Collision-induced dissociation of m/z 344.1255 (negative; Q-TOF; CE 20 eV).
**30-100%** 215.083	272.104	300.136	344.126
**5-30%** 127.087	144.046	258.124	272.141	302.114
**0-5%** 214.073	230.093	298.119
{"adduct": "[M-H]-", "formula": "C17H19N3O5", "fragments": "302.114 C15H16N3O4-, 300.136 C16H18N3O3-, 272.141 C15H18N3O2-, 272.104 C14H14N3O3-, 258.124 C14H16N3O2-, 215.083 C12H11N2O2-, 144.046 C9H6NO-, 127.087 C6H11N2O-", "neutral_losses": "C2H2O (ketene) to 302.114; CO2 (carbon dioxide) to 300.136", "smiles": "CC(C(=O)O)N(CCNC(C)=O)C(=O)c1ccc(-c2cnco2)cc1"}
